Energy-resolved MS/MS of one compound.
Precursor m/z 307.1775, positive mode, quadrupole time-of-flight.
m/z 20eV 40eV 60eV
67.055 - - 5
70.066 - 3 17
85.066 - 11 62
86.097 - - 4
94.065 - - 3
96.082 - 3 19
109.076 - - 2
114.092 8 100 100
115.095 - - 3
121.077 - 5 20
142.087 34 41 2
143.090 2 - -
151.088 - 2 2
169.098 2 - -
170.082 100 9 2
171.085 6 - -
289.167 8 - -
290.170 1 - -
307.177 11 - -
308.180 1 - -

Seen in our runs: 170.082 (C8H12NO3+) tops the low-energy scan, 114.092 (C6H12NO+) tops the high-energy scan.
1. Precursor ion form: [M+H]+
2. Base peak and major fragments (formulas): 170.082 C8H12NO3+; 142.087 C7H12NO2+; 121.077 C7H9N2+; 114.092 C6H12NO+; 96.082 C6H10N+; 85.066 C5H9O+; 70.066 C4H8N+
3. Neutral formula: C15H22N4O3
4. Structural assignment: Cc1cnc(CCNC(=O)CN2CCCCC(O)C2=O)cn1
